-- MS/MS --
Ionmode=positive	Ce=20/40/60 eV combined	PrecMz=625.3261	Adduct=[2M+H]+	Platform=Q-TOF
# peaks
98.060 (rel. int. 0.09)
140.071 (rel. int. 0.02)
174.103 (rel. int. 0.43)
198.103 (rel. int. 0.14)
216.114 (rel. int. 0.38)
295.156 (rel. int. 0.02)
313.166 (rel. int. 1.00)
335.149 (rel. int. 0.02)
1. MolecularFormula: C17H20N4O2
2. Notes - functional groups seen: amide; lactam; benzene ring; pyrazole
3. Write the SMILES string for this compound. Cc1ccc(-n2ccc(NC(=O)CC3CCCC(=O)N3)n2)cc1
